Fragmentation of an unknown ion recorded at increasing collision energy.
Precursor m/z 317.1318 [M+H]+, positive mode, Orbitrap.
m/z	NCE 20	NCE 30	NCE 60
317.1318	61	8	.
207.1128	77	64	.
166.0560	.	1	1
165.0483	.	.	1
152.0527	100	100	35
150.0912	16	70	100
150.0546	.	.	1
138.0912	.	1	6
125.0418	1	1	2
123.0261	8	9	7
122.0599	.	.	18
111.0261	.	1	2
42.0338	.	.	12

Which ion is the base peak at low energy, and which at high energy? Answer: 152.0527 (C8H10NS+) and 150.0912 (C9H12NO+), respectively.
Fragments	207.1128 C11H15N2O2+; 152.0527 C8H10NS+; 150.0912 C9H12NO+; 122.0599 C7H8NO+; 42.0338 C2H4N+
Formula	C17H20N2O2S
Smiles	CCOc1ccc(NC(=O)CN2CCc3sccc3C2)cc1
Name	N-(4-ethoxyphenyl)-2-{4H,5H,6H,7H-thieno[3,2-c]pyridin-5-yl}acetamide
